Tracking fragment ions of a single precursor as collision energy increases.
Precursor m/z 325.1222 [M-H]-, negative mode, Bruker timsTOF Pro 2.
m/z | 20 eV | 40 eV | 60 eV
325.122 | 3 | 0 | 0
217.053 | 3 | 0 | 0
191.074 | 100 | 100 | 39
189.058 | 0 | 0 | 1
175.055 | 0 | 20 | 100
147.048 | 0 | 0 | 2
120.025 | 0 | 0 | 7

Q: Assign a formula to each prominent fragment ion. 191.074 C9H8FN4-
Which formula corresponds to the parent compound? C16H15FN6O
What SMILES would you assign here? O=C(NCc1ccncc1)NCc1nc(-c2ccc(F)cc2)n[nH]1
